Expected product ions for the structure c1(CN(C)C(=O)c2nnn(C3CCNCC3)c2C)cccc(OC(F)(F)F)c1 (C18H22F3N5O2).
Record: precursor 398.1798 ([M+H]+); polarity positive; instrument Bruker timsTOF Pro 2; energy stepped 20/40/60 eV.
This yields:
| MZ | INTENSITY | annotation |
| ---: | ---: | ---: |
| 82.065 | 0.60 | C5H8N+ |
| 84.081 | 0.73 | C5H10N+ |
| 108.082 | 0.12 |  |
| 136.077 | 0.30 |  |
| 153.139 | 0.23 |  |
| 165.103 | 0.15 |  |
| 175.037 | 0.29 | C8H6F3O+ |
| 244.058 | 0.12 |  |
| 287.100 | 0.15 |  |
| 315.106 | 0.17 | C13H14F3N4O2+ |
| 327.132 | 0.28 |  |
| 398.181 | 1.00 | C18H23F3N5O2+ |
CCS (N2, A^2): 188.3
